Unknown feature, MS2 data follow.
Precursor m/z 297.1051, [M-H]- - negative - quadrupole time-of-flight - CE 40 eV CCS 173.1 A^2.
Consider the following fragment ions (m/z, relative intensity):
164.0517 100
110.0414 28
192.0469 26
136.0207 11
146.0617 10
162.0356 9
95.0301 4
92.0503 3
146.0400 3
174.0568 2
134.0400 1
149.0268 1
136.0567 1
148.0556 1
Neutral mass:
298.1118
Precursor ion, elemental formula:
C17H14FN2O2-
Exercise: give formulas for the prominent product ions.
192.0469 C10H7FNO2-; 164.0517 C9H7FNO-; 110.0414 C6H5FN-
Suggest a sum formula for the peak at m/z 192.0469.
C10H7FNO2-
Anyone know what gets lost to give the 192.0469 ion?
C7H7N
Provide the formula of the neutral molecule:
C17H15FN2O2
Calculate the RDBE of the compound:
11
What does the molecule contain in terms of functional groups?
amide; lactam; benzene ring; aryl fluoride
What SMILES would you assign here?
O=C(Nc1ccc(F)cc1)C1CC(=O)N(c2ccccc2)C1
